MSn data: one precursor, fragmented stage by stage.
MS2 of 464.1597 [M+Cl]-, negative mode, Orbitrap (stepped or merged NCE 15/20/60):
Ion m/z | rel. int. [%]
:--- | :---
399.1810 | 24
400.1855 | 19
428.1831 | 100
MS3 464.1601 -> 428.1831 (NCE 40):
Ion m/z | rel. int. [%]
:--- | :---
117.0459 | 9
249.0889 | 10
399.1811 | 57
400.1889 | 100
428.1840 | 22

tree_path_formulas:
C23H23ClN7O2- -(ClH)-> C23H22N7O2-
Empirical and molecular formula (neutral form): C23H23N7O2. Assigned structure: n1cc2c(Nc3ccc4c(c3)OCO4)nc(N3CCN(C)CC3)nc2n1-c1ccccc1.
